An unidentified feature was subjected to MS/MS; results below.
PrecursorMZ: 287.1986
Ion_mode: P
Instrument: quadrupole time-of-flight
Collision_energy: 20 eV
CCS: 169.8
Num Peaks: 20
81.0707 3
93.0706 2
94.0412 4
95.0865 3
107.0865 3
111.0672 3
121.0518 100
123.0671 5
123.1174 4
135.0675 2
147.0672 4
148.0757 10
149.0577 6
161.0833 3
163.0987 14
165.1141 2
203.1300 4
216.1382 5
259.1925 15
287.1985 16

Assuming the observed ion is [M+H]+, M is 287.1986 - 1.0073 = 286.1913 Da.
9 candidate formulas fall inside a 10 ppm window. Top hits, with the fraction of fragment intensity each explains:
C12H23FN6O -1.4 ppm, 18%
C15H22N6 +2.5 ppm, 96%
C14H26N2O4 +7.2 ppm, 14%
C12H26N6S -9.2 ppm, 11%
C15H22N6 was retained as the molecular formula: +2.5 ppm, RDBE 8, best fragment agreement.
So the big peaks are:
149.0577 C5H5N6+, loss of C10H18
123.1174 C9H15+, loss of C6H8N6
107.0865 C8H11+, loss of C7H12N6
95.0865 C7H11+, loss of C8H12N6
Observed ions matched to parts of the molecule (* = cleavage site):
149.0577 *CN(*)c1nccn2nnnc12
95.0865 *CC1(*)CCCCC1
In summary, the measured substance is CC(C)C1N(c2nccn3nnnc23)CC12CCCCC2, of composition C15H22N6.
